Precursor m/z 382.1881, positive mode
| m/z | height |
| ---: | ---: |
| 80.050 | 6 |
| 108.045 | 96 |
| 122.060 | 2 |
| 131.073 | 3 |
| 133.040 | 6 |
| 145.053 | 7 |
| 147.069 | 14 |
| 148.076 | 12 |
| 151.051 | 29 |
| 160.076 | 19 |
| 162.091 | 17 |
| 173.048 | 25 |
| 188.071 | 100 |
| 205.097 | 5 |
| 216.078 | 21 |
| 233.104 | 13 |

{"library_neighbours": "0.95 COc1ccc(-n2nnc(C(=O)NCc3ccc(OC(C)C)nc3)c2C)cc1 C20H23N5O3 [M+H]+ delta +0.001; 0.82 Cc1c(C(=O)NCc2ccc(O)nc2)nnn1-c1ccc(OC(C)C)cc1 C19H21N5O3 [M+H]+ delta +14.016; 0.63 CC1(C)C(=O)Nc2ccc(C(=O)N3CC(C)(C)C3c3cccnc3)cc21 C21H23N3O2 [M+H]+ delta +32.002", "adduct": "[M+H]+", "formula": "C20H23N5O3", "fragments": "216.078 C11H10N3O2+, 151.051 C7H7N2O2+, 108.045 C6H6NO+", "smiles": "CCCOc1ccc(CNC(=O)c2nnn(-c3ccc(OC)cc3)c2C)cn1", "instrument": "Bruker timsTOF Pro 2", "collision_energy": "40 eV", "ccs": "207.7"}
